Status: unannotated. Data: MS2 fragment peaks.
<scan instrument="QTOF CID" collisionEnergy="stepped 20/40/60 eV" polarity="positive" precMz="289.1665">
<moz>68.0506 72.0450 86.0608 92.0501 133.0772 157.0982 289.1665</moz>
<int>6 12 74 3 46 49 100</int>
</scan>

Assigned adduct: [M+H]+. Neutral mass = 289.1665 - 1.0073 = 288.1592 Da.
Neutral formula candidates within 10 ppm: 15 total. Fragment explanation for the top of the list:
C12H21FN4O3 -1.9 ppm, 100%
C15H20N4O2 +2.1 ppm, 100%
C13H25N2O3P -3.7 ppm, 100%
C14H25ClN2O2 -4.3 ppm, 98%
C12H24N4O2S -9.6 ppm, 76%
Result: C15H20N4O2 (+2.1 ppm, RDBE 8). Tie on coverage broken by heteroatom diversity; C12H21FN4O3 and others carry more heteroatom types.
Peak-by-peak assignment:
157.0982 C7H13N2O2+, loss of C8H8N2
133.0772 C8H9N2+, loss of C7H12N2O2
86.0608 C4H8NO+, loss of C11H13N3O
72.0450 C3H6NO+, loss of C12H15N3O
68.0506 C4H6N+, loss of C11H15N3O2
Structural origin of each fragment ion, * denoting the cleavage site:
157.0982 *CCNC(=O)C1CC(O)CN1
133.0772 *n1c(C)nc2ccccc21
86.0608 *C1CC(O)CN1
68.0506 *C1CNC(*)C1
The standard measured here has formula C15H20N4O2 and structure Cc1nc2ccccc2n1CCNC(=O)C1CC(O)CN1.
